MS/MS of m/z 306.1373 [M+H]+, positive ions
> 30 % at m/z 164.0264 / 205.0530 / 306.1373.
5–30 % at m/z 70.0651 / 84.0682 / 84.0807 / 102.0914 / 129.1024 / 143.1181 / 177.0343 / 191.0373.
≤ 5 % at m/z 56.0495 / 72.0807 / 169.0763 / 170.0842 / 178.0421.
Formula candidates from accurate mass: C13H23NO5S (+1.1 ppm), C16H20ClN3O (+1.7 ppm), C15H20N3O2P (+2.3 ppm), C14H19N5OS (-3.3 ppm); 14 CHNOPSFCl formulas within 5 ppm
Which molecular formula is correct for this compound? C16H20ClN3O
Which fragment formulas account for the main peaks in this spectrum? 205.0530 C11H10ClN2+; 191.0373 C10H8ClN2+; 164.0264 C9H7ClN+; 102.0914 C5H12NO+; 84.0807 C5H10N+
Report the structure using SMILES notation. N1(CCCO)CCN(c2ccnc3cc(Cl)ccc23)CC1
Structure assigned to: 3-[4-(7-chloro-4-quinolinyl)-1-piperazinyl]-1-propanol
Which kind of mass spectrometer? Orbitrap ID-X
CE: NCE 45%
